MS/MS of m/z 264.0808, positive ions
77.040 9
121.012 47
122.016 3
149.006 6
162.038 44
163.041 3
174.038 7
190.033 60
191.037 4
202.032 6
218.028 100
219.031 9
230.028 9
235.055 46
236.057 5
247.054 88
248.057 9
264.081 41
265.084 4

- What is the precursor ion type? [M+H]+
- What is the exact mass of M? 263.0728
- Elemental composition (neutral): C12H13N3O2S
- Compound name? 5-[2-(2-aminoethyl)-1,3-thiazol-4-yl]-2-hydroxybenzamide
- Putative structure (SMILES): NCCc1nc(-c2ccc(O)c(C(N)=O)c2)cs1
- Which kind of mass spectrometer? Bruker timsTOF Pro 2
- Which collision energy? stepped 20/40/60 eV
